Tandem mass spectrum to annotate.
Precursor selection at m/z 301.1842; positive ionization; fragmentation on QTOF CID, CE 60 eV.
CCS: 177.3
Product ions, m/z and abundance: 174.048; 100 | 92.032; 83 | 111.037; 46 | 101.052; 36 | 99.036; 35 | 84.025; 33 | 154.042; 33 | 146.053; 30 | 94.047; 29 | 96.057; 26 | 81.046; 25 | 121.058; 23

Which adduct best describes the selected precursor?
[M+H]+
Based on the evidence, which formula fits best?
C14H22F2N4O
Groups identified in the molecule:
urea; pyrazole
What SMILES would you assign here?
C1CC(C)(C)CCC1NC(=O)Nc1cnn(CC(F)F)c1
